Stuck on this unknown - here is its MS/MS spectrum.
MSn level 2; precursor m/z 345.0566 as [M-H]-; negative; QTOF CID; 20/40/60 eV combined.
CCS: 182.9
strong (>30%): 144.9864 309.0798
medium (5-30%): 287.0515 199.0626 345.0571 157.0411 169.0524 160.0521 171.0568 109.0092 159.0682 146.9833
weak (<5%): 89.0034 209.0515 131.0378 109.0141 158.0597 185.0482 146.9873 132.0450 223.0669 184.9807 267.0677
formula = C16H12ClFN4O2
smiles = O=C(COc1ccc(F)cc1Cl)Nc1ccc(-c2nnc[nH]2)cc1
name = 2-(2-chloro-4-fluorophenoxy)-N-[4-(4H-1,2,4-triazol-3-yl)phenyl]acetamide
